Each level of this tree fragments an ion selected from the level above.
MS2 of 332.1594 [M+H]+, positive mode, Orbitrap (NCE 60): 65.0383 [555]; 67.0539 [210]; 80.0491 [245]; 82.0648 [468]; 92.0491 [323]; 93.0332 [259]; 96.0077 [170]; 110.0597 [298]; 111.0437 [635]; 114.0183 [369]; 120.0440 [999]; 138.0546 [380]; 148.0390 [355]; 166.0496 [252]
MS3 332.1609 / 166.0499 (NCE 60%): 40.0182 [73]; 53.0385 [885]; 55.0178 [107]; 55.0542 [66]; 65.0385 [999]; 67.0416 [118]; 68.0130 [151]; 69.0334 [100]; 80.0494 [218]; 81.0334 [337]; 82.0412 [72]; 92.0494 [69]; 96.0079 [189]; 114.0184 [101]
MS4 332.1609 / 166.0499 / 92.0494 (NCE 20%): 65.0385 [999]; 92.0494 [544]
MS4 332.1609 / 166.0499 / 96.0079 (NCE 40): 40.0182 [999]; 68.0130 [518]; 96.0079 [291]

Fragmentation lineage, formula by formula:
C17H22N3O4+, minus C9H14N2O gives C8H8NO3+, minus C2H2O3 gives C6H6N+
C17H22N3O4+, minus C9H14N2O gives C8H8NO3+, minus C4H6O gives C4H2NO2+
Q: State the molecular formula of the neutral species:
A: C17H21N3O4
Q: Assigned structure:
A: CC(C)Oc1cc(CNC(=O)c2ncoc2C2CCCO2)ccn1
